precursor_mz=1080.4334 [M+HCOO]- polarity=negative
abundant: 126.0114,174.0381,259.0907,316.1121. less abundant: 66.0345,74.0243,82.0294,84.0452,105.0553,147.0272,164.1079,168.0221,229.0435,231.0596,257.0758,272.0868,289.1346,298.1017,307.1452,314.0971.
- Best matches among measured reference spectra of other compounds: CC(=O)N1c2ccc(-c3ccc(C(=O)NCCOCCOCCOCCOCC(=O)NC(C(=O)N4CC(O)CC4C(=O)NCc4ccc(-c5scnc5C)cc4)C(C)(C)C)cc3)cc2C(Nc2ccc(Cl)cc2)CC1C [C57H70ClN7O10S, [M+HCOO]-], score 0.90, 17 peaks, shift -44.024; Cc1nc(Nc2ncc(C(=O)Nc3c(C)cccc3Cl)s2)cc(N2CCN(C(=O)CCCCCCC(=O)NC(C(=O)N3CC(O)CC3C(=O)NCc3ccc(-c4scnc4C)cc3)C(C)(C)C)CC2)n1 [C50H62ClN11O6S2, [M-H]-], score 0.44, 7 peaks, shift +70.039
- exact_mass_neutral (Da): 1035.4331
- Assigned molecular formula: C55H66ClN7O9S
- Interpreted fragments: 316.1121 C16H18N3O2S-; 298.1017 C16H16N3OS-; 259.0907 C14H15N2OS-; 231.0596 C12H11N2OS-; 229.0435 C12H9N2OS-; 126.0114 C6H5ClN-; 82.0294 C4H4NO-; 66.0345 C4H4N-
- What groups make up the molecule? amide; alcohol; aniline nitrogen; benzene ring; pyrrolidine; thiazole; aryl chloride
- Any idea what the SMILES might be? CC(=O)N1c2ccc(-c3ccc(C(=O)NCCOCCOCCOCC(=O)NC(C(=O)N4CC(O)CC4C(=O)NCc4ccc(-c5scnc5C)cc4)C(C)(C)C)cc3)cc2C(Nc2ccc(Cl)cc2)CC1C
- Proper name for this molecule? MZP-54
- Instrument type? Orbitrap ID-X
- Energy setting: NCE 60%
